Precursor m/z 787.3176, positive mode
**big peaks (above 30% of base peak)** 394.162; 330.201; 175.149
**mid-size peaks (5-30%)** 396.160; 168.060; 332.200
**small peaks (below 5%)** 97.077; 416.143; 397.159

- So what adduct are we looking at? [2M+H]+
- Which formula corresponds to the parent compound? C19H27N3O2S2
- Write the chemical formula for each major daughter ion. 175.149 C13H19+
- What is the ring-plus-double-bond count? 8
- Which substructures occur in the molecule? sulfone; benzene ring; pyrrolidine
- Top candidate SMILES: Cc1cc(C(C)(C)C)cc(C)c1CS(=O)(=O)c1nnc(N2CCCC2)s1
- Instrument: Bruker timsTOF Pro 2
- Collision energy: stepped 20/40/60 eV
- CCS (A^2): 279.8
